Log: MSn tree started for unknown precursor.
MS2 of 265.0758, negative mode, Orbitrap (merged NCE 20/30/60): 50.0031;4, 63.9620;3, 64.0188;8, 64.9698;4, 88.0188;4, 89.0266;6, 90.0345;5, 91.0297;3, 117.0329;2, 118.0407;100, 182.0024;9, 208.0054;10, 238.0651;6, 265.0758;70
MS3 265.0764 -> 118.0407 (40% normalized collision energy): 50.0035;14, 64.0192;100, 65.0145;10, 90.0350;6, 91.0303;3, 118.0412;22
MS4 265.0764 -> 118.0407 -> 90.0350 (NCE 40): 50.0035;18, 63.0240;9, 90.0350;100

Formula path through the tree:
C11H13N4O2S- -(C5H9NO2S)-> C6H4N3- -(N2)-> C6H4N-
1. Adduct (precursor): [M-H]-
2. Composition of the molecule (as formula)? C11H14N4O2S
3. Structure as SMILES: CCC1CC1NS(=O)(=O)c1cnn2ncccc12
